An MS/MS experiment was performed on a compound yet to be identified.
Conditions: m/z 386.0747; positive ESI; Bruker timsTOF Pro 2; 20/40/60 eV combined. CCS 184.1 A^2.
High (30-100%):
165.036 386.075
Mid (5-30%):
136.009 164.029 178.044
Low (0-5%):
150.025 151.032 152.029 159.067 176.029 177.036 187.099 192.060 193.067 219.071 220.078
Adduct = [M+H]+
Formula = C17H15N5O2S2
Smiles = c1(N2CCN(S(=O)(=O)c3cccc(C#N)c3)CC2)ncnc2ccsc12
Name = 3-[(4-{thieno[3,2-d]pyrimidin-4-yl}piperazin-1-yl)sulfonyl]benzonitrile
